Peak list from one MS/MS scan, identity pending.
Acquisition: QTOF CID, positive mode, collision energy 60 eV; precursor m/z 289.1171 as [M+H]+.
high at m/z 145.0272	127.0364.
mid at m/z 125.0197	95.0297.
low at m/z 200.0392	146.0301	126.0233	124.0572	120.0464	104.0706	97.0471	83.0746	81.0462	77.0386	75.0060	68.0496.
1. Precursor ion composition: C13H16F3N2O2+
2. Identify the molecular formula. C13H15F3N2O2
3. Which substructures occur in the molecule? amide, primary amine, benzene ring, pyrrolidine, trifluoromethyl
4. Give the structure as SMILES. NC1CCN(C(=O)COc2cccc(C(F)(F)F)c2)C1
5. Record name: 1-(3-aminopyrrolidin-1-yl)-2-[3-(trifluoromethyl)phenoxy]ethan-1-one
